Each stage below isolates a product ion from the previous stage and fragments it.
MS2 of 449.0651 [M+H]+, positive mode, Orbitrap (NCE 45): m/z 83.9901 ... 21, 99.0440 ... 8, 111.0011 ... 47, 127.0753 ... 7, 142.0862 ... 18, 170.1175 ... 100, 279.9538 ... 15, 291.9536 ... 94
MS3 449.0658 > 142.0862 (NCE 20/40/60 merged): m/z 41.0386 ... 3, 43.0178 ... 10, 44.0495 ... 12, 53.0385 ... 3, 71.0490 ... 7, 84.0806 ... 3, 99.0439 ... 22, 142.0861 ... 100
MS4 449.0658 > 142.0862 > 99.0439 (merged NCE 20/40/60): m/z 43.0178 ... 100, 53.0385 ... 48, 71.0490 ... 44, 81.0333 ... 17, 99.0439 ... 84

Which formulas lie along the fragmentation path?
C19H22BrN4O2S+ -(C12H10BrN3S)-> C7H12NO2+ -(C2H5N)-> C5H7O2+
Molecular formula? C19H21BrN4O2S
Candidate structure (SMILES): C(c1cn2c(-c3ccc(Br)cc3)nnc2s1)N1CCCC(C(=O)OCC)C1
